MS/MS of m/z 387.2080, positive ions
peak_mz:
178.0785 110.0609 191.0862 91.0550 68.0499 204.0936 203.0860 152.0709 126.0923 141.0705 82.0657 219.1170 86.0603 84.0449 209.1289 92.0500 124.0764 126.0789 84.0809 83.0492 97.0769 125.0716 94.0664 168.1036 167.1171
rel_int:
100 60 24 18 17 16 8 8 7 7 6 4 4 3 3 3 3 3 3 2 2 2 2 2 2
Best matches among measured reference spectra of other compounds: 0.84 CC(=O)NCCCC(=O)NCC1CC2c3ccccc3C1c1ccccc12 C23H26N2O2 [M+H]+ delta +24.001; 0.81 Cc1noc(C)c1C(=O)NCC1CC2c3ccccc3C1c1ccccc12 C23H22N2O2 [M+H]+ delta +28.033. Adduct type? [M+H]+. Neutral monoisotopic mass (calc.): 386.1994. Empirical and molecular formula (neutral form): C25H26N2O2. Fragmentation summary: 191.0862 C15H11+, 178.0785 C14H10+, 110.0609 C6H8NO+. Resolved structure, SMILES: Cc1noc(C)c1CCC(=O)NCC1CC2c3ccccc3C1c1ccccc12. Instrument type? Bruker timsTOF Pro 2. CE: 60 eV. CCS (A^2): 195.3.
